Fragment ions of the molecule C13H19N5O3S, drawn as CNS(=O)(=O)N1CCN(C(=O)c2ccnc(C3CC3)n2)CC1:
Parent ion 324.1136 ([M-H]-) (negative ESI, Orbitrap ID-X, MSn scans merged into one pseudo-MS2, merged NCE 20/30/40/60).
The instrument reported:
40.019[0.046] [C2H2N-],
41.998[0.307] [CNO-],
50.003[0.080] [C3N-],
52.019[0.077] [C3H2N-],
63.962[0.155] [O2S-],
64.970[0.078] [HO2S-],
91.030[0.418] [C5H3N2-],
93.996[0.068] [CH4NO2S-],
111.056[0.295] [C5H7N2O-],
119.062[1.000] [C7H7N2-],
135.023[0.042] [C3H7N2O2S-],
147.023[0.051] [C4H7N2O2S-],
161.072[0.055] [C9H9N2O-],
188.083[0.203],
231.125[0.864] [C12H15N4O-],
324.113[0.503] [C13H18N5O3S-]
